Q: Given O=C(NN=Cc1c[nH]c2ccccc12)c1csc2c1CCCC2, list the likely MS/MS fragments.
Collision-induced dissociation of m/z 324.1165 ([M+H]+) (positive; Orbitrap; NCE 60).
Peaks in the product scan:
-----
(97.0103 | 12) (C5H5S+)
(116.0492 | 35) (C8H6N+)
(130.0650 | 7) (C9H8N+)
(137.0417 | 20) (C8H9S+)
(139.0573 | 10) (C8H11S+)
(143.0601 | 64) (C9H7N2+)
(144.0681 | 8) (C9H8N2+)
(165.0367 | 100) (C9H9OS+)
-----
